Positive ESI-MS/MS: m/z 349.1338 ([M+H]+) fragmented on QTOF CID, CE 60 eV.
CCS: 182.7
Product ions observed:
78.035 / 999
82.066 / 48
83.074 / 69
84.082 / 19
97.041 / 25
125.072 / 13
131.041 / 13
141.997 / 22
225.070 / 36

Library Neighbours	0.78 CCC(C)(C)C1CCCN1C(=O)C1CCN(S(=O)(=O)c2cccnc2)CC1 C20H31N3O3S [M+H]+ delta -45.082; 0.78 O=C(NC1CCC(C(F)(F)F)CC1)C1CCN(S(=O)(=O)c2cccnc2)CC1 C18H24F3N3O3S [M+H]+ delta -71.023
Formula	C16H20N4O3S
Smiles	O=S(=O)(c1cccnc1)N1CCCCC1c1nnc(C2CCC2)o1
